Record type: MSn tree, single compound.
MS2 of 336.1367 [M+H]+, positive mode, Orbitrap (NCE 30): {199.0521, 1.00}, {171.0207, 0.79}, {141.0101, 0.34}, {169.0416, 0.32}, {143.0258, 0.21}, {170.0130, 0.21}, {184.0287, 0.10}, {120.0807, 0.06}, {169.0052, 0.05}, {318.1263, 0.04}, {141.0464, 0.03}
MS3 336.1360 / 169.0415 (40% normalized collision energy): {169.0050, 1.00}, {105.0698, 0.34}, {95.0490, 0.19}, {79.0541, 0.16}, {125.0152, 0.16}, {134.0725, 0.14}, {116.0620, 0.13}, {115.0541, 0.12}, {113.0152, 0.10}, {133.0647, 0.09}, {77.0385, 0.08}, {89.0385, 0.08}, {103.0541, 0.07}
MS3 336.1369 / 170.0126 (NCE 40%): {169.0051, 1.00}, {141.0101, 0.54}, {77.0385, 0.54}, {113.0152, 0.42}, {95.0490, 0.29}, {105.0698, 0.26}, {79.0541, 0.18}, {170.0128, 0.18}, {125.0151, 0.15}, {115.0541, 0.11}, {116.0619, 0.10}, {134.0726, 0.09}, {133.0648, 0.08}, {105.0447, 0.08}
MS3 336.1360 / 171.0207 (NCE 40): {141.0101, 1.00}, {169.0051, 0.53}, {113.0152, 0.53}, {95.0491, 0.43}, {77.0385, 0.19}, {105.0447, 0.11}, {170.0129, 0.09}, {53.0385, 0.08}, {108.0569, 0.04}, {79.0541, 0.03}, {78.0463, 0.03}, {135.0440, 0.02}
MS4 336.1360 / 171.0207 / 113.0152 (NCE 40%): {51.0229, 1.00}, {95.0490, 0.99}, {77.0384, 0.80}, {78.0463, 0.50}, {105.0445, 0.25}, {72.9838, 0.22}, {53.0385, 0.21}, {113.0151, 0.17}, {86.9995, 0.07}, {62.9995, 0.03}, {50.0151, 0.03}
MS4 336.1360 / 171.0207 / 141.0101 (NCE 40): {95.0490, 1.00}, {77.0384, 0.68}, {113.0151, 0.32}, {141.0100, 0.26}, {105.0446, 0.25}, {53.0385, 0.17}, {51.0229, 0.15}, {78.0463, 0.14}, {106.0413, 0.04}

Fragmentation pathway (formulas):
C18H23ClNO3+, minus C9H13NO2 gives C9H10ClO+
C18H23ClNO3+, minus C10H16NO gives C8H7ClO2+
C18H23ClNO3+, minus C10H15NO gives C8H8ClO2+, minus C2H2O2 gives C6H6Cl+
C18H23ClNO3+, minus C10H15NO gives C8H8ClO2+, minus CH2O gives C7H6ClO+
Elemental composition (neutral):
C18H22ClNO3
Candidate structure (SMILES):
c1(Cl)cc(CNCC(O)c2ccccc2)c(OCC)c(OC)c1
